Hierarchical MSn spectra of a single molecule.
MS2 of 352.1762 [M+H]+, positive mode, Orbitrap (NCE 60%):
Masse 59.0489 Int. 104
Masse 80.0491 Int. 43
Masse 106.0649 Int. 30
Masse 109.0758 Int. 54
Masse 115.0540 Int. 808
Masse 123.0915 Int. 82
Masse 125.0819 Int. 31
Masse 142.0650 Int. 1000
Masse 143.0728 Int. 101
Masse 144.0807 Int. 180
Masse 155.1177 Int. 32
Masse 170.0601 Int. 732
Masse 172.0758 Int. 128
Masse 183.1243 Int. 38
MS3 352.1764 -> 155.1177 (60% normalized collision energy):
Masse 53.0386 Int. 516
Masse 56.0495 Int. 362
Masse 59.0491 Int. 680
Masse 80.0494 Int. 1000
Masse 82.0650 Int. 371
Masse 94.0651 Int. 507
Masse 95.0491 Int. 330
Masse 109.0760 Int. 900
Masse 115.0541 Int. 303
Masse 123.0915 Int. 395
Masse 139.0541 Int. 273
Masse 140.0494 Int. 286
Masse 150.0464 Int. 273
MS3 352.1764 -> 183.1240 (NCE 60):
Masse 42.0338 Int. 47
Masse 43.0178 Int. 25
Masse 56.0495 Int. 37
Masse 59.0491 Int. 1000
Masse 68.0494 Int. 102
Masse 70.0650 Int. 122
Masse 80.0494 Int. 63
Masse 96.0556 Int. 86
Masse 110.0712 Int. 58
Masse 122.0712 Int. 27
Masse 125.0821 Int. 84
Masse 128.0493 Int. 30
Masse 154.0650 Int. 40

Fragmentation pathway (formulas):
C19H22N5O2+ -(C11H7NO)-> C8H15N4O+
Question: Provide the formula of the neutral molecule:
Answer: C19H21N5O2
Question: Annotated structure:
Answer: COCCn1nnc2c1CCN(C(=O)c1cnc3ccccc3c1C)C2
